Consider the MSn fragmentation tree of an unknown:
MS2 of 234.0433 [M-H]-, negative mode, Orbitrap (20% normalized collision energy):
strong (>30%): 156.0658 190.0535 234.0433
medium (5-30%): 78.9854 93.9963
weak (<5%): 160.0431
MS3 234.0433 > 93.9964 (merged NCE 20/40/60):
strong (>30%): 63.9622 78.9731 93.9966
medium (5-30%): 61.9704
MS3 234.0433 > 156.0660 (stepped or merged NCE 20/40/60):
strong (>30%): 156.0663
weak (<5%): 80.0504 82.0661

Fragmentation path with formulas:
C8H12NO5S- -(C7H8O3)-> CH4NO2S-
C8H12NO5S- -(CH2O2S)-> C7H10NO3-
1. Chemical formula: C8H13NO5S
2. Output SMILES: CS(=O)(=O)N1CC2COCC2(C(=O)O)C1
